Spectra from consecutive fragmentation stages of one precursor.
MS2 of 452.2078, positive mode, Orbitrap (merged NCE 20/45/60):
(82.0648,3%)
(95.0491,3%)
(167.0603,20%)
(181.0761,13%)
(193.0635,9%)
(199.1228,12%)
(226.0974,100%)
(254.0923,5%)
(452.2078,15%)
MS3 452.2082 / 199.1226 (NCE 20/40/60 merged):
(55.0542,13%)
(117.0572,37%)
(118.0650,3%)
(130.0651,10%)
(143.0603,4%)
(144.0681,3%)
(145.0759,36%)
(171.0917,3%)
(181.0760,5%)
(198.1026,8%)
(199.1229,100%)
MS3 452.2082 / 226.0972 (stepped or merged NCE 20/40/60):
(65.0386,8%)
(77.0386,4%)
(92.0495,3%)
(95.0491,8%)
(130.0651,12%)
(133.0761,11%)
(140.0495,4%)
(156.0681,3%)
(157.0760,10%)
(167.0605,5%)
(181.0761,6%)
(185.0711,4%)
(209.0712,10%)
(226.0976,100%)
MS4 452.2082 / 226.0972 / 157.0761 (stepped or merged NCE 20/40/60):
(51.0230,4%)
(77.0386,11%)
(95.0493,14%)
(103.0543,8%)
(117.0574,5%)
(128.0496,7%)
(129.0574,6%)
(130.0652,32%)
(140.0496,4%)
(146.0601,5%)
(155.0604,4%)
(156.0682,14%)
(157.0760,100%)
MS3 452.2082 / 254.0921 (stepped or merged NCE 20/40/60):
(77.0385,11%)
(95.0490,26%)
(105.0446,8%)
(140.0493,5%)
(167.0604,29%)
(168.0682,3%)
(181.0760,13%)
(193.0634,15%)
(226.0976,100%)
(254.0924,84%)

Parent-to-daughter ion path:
C27H26N5O2+, minus C14H11N3O2 gives C13H15N2+
C27H26N5O2+, minus C14H14N2O gives C13H12N3O+, minus C3H3NO gives C10H9N2+
Adduct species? [M+H]+. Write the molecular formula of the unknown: C27H25N5O2. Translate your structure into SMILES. Cc1nn(-c2ccccc2)c2nc(C(=O)N3CCC(C4C(=O)Nc5ccccc54)CC3)ccc12.
